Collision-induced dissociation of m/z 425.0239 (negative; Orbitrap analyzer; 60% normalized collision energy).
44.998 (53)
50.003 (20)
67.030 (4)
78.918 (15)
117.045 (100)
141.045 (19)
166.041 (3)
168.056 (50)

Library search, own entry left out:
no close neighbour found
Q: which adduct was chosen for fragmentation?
[M+HCOO]-
From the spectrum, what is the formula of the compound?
C18H13BrN4O
Report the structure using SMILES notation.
Cc1cc(NC(=O)c2cn(-c3ccc(C#N)cc3)cn2)ccc1Br
